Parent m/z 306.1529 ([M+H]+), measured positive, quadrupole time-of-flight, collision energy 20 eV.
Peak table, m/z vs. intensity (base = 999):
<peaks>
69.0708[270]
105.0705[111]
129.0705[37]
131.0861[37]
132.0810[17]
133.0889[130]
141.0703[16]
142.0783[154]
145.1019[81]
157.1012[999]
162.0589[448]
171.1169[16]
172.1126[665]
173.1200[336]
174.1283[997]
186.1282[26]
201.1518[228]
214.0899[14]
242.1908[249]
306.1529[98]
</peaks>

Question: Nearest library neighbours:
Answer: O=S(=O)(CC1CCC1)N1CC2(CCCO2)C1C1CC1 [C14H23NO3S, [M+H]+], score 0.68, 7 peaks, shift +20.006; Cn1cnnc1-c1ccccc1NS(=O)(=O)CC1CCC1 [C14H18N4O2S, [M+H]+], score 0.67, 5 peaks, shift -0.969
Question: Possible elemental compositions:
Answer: C17H23NO2S (+2.2 ppm), C7H21F2N7O2S (+3.5 ppm), C11H23ClF3N3O (-8.4 ppm), C14H27NO2S2 (-8.8 ppm); 23 CHNOPSFCl formulas within 10 ppm
Question: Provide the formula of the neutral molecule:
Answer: C17H23NO2S
Question: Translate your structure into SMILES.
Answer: c1cc(C)ccc1C12CC1CN(S(=O)(=O)C1(C)CC1C)C2
